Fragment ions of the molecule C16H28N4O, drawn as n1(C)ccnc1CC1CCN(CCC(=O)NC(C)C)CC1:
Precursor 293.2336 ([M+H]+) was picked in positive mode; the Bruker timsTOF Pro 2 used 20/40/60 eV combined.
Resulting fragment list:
68.049 (2, C4H6N+), 79.054 (2, C6H7+), 80.050 (3, C5H6N+), 81.057 (4, C5H7N+), 94.065 (6, C6H8N+), 95.062 (4, C5H7N2+), 96.081 (100, C6H10N+), 97.076 (7, C5H9N2+), 110.097 (3, C7H12N+), 135.092 (4, C8H11N2+), 149.108 (4, C9H13N2+), 163.123 (12, C10H15N2+), 192.150 (56, C11H18N3+), 293.234 (56, C16H29N4O+)
